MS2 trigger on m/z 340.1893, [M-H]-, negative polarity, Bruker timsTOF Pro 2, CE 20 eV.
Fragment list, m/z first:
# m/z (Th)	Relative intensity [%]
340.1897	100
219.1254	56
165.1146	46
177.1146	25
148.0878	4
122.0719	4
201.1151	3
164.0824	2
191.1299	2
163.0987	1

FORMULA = C17H23N7O
FRAGMENTS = 219.1254 C11H15N4O-, 177.1146 C9H13N4-, 165.1146 C8H13N4-, 148.0878 C8H10N3-, 122.0719 C6H8N3-
SMILES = Cc1nc(C2CCCCN2Cc2cc(-c3cnn(C)c3C)no2)n[nH]1
NAME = 1-{[3-(1,5-dimethyl-1H-pyrazol-4-yl)-1,2-oxazol-5-yl]methyl}-2-(5-methyl-1H-1,2,4-triazol-3-yl)piperidine
